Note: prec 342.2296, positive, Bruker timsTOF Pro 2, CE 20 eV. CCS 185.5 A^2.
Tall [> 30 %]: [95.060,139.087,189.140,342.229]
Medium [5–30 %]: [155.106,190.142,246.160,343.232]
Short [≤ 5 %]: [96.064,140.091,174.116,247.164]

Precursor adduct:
[M+H]+
Candidate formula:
C19H27N5O
Molecule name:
2-(4-benzylpiperazin-1-yl)-N-methyl-N-[(1-methyl-1H-pyrazol-4-yl)methyl]acetamide
Inferred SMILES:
CN(Cc1cnn(C)c1)C(=O)CN1CCN(Cc2ccccc2)CC1
